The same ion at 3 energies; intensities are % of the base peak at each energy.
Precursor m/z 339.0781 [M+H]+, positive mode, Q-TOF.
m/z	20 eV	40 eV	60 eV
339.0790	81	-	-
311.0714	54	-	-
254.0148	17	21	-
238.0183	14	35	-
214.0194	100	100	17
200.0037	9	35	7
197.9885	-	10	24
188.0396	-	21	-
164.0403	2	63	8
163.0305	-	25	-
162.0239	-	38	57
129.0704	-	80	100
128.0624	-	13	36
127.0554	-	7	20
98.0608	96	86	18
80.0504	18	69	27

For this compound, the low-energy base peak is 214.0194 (C10H10Cl2N+) and the high-energy base peak is 129.0704 (C10H9+).
fragments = 214.0194 C10H10Cl2N+; 200.0037 C9H8Cl2N+; 197.9885 C9H6Cl2N+; 164.0403 C10H9Cl+; 163.0305 C10H8Cl+; 162.0239 C10H7Cl+; 129.0704 C10H9+; 128.0624 C10H8+
formula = C15H16Cl2N4O
smiles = CCn1cc(C(=O)N2CCc3cc(Cl)cc(Cl)c3C2C)nn1
